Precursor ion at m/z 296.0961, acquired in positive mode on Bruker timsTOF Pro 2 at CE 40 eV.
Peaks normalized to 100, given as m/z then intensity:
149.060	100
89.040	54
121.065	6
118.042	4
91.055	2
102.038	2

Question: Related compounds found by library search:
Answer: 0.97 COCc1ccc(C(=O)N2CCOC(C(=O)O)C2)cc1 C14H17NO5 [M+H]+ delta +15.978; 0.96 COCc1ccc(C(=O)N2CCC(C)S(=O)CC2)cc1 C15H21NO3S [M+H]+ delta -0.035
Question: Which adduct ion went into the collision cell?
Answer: [M+H]+
Question: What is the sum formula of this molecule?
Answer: C14H17NO4S
Question: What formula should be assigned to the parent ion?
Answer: C14H18NO4S+
Question: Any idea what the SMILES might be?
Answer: C1CSCC1(NC(=O)c1ccc(COC)cc1)C(=O)O
